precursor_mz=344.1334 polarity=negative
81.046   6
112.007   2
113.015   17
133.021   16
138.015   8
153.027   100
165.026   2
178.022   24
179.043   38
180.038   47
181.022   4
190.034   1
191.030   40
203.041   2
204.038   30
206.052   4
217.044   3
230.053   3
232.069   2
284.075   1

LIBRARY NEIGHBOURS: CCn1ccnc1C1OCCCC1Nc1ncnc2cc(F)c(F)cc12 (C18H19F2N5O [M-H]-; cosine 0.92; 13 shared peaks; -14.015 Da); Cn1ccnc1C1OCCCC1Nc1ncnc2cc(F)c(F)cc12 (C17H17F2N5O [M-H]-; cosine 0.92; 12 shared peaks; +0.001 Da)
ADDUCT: [M-H]-
FORMULA: C17H17F2N5O
GROUPS: benzene ring; pyrazole; pyrimidine; aryl fluoride
SMILES: Cn1cc(C2OCCCC2Nc2ncnc3cc(F)c(F)cc23)cn1
INSTRUMENT: Bruker timsTOF Pro 2
COLLISION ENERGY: 60 eV
CCS: 179.2
